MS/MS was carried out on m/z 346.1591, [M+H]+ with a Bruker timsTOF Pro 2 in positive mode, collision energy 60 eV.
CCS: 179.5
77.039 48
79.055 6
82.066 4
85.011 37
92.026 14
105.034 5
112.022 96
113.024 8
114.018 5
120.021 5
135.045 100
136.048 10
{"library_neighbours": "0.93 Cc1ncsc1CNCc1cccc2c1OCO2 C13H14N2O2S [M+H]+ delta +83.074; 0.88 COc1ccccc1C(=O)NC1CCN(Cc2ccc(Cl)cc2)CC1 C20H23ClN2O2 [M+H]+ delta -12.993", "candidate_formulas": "C9H25FN7O2PS (+1.8 ppm), C13H18F3N7O (-1.9 ppm), C18H23N3O2S (+2.1 ppm), C12H23ClF3N5O (-7.2 ppm), C23H23NS (-9.6 ppm); 59 CHNOPSFCl formulas within 10 ppm", "formula": "C18H23N3O2S", "groups": "amide; methoxy; secondary amine; benzene ring; pyrrolidine; thiazole", "smiles": "COc1ccccc1C(=O)N(Cc1scnc1C)CC1CCNC1"}
